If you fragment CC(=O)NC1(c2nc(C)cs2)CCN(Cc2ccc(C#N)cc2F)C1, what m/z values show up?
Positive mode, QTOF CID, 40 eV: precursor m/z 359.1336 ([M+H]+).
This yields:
100.022 30 C4H6NS+
107.029 4 C7H4F+
134.040 100 C8H5FN+
138.038 9 C7H8NS+
165.049 22 C8H9N2S+
166.056 34 C8H10N2S+
201.083 46 C12H10FN2+
300.097 26 C16H15FN3S+
Collision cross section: 186.2
